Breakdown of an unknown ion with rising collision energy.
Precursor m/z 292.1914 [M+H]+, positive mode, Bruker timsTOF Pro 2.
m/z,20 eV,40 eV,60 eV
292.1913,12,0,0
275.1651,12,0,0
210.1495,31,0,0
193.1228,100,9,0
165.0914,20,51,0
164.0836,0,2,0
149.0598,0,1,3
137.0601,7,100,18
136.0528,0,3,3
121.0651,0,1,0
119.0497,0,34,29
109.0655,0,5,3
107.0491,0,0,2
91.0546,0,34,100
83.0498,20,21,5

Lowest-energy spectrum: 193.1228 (C12H17O2+) on top. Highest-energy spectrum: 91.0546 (C7H7+) on top.
fragments: 275.1651 C17H23O3+; 210.1495 C12H20NO2+; 193.1228 C12H17O2+; 165.0914 C10H13O2+; 137.0601 C8H9O2+; 119.0497 C8H7O+; 91.0546 C7H7+; 83.0498 C5H7O+
formula: C17H25NO3
smiles: CCOc1ccc(CCNC(=O)C2CC2C)cc1OCC
